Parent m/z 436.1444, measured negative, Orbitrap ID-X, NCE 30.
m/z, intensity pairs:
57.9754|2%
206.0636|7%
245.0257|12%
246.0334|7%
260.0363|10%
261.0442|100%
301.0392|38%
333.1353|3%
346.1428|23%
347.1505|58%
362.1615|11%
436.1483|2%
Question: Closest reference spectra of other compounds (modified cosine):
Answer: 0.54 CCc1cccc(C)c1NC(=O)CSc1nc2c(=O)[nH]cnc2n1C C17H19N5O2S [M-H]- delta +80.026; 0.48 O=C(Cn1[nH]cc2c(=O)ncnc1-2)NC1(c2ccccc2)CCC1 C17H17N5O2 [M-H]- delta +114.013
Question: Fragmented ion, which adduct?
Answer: [M-H]-
Question: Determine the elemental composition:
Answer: C22H23N5O3S
Question: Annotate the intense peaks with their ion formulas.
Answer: 301.0392 C13H9N4O3S-, 261.0442 C11H9N4O2S-, 246.0334 C11H8N3O2S-, 206.0636 C11H12NOS-
Question: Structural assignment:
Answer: COc1cccc2cc(-c3nnc(SCC(=O)Nc4ccccc4C(C)C)n3N)oc12
